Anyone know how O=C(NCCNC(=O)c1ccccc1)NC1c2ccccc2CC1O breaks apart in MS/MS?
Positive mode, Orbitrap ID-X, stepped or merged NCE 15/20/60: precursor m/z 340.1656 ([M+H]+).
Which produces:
{55.0176, 25} <C3H3O+> | {77.0384, 30} <C6H5+> | {79.0539, 23} <C6H7+> | {91.0539, 28} <C7H7+> | {95.0488, 97} | {105.0333, 1000} <C7H5O+> | {105.0694, 124} <C8H9+> | {115.0539, 31} <C9H7+> | {133.0646, 300} <C9H9O+> | {148.0755, 370} <C9H10NO+> | {150.0913, 260} <C9H12NO+> | {165.1023, 677} <C9H13N2O+> | {191.0814, 470} <C10H11N2O2+> | {208.1082, 145} <C10H14N3O2+> | {340.1655, 26} <C19H22N3O3+>
